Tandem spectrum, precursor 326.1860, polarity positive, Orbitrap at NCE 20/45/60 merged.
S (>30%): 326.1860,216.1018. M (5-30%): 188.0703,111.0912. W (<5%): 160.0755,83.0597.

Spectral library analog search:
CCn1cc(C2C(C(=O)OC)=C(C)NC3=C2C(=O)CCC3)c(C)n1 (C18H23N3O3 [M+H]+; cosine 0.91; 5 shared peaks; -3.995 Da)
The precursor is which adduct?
[M+H-H2O]+
What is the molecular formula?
C19H25N3O3
What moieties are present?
ester; ketone; pyrazole
Structure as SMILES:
CCOC(=O)C1=C(C)NC2=C(C(=O)CCC2)C1c1cnn(CC)c1C
